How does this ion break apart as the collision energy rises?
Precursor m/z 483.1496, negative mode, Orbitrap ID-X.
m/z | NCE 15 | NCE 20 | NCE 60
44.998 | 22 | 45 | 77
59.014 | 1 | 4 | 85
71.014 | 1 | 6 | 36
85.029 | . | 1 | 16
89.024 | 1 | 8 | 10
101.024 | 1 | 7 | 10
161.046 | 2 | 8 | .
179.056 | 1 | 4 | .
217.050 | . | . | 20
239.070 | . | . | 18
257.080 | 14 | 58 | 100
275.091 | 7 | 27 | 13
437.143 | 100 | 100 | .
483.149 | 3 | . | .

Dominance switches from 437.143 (C21H25O10-) to 257.080 (C15H13O4-) across the collision energy range.
ADDUCT	[M+HCOO]-
FRAGMENTS	437.143 C21H25O10-; 275.091 C15H15O5-; 257.080 C15H13O4-; 239.070 C15H11O3-; 217.050 C12H9O4-; 101.024 C4H5O3-; 89.024 C3H5O3-; 85.029 C4H5O2-
FORMULA	C21H26O10
NP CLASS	Polyketides / Chromanes / Chromones
SMILES	O1C(CO)C(O)C(O)C(O)C1OC(C)(C)C1Cc2c(cc3oc(C)cc(=O)c3c2O)O1
NAME	Monnieriside g
